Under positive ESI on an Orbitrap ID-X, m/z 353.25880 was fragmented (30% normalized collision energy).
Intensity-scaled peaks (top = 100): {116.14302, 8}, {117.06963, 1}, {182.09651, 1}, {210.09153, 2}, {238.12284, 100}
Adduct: [M]+. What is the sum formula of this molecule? C23H33N2O+. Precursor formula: C23H33N2O+. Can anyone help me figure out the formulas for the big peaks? 238.12284 C16H16NO+, 116.14302 C7H18N+. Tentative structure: [N+](C)(CCC(C(N)=O)(c1ccccc1)c1ccccc1)(C(C)C)C(C)C. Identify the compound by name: isopropamide.
